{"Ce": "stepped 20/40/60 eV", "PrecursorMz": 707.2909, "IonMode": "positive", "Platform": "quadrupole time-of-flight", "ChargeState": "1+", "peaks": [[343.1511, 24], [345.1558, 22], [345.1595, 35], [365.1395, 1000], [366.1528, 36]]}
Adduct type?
[2M+Na]+
Which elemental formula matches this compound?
C18H22N4OS
